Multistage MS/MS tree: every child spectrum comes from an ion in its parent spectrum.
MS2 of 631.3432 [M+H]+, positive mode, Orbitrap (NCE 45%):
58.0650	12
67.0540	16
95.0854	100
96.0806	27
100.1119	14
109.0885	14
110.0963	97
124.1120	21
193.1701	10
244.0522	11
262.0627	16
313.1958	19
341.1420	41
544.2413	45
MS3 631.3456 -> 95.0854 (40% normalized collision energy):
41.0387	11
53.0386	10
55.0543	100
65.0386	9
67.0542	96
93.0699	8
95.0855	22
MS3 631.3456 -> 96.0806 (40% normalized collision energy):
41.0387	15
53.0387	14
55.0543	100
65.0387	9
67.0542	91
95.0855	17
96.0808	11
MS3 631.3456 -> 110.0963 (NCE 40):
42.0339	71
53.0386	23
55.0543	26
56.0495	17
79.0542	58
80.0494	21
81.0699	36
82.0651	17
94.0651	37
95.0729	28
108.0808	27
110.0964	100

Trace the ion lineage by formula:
C32H48FN6O4S+ -(C25H37FN6O4S)-> C7H11+
C32H48FN6O4S+ -(C26H38FN5O4S)-> C6H10N+
C32H48FN6O4S+ -(C25H36FN5O4S)-> C7H12N+
Formula: C32H47FN6O4S
Smiles: N1(CC2CCC(NS(=O)(=O)CC)CC2)CCC2(CC1)CN(c1ncncc1Oc1ccc(F)cc1C(=O)N(CC)C(C)C)C2
